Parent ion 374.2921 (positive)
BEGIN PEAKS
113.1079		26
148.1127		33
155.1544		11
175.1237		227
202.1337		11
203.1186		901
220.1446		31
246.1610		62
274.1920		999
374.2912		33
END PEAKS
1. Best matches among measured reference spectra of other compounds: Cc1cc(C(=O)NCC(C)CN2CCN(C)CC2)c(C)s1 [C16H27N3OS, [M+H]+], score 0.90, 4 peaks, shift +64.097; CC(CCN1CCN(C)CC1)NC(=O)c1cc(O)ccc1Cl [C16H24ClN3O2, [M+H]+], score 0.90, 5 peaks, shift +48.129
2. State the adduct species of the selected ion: [M+H]+
3. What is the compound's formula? C21H35N5O
4. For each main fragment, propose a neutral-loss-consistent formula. 274.1920 C16H24N3O+, 203.1186 C12H15N2O+, 175.1237 C11H15N2+
5. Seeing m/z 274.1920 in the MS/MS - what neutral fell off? C5H12N2
6. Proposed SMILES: CC1CCCN(c2cc(C(=O)NC(C)CCN3CCN(C)CC3)ccn2)C1
7. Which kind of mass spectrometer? Bruker timsTOF Pro 2
8. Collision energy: 40 eV
9. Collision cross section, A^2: 202.6
